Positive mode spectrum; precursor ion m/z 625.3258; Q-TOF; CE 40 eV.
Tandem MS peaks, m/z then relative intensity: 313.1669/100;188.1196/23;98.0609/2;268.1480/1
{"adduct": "[2M+H]+", "formula": "C17H20N4O2", "fragments": "313.1669 C17H21N4O2+; 188.1196 C11H14N3+", "groups": "amide, lactam, benzene ring, pyrazole", "smiles": "Cc1ccc(-n2nc(NC(=O)C3CCCC(=O)N3)cc2C)cc1", "name": "(2R)-N-[5-methyl-1-(4-methylphenyl)-1H-pyrazol-3-yl]-6-oxopiperidine-2-carboxamide"}
